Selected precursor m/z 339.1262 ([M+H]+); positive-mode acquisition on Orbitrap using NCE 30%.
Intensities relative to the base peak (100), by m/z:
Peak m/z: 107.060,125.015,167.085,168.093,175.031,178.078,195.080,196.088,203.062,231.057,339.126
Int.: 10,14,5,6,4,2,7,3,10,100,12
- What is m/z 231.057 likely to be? C14H12ClO+
- Chemical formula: C20H19ClN2O
- Write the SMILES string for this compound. Clc1ccc(COc2cccc(CNCc3ccccn3)c2)cc1
- Identify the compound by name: N-{3-[(4-chlorobenzyl)oxy]benzyl}-N-(2-pyridinylmethyl)amine
